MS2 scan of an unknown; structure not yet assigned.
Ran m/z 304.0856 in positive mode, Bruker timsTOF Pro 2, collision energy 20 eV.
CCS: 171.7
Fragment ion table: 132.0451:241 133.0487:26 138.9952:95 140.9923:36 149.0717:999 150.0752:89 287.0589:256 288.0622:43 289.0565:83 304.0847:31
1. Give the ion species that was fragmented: [M+H]+
2. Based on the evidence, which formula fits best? C15H14ClN3O2
3. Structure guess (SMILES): NC(=O)Nc1cccc(CNC(=O)c2ccc(Cl)cc2)c1
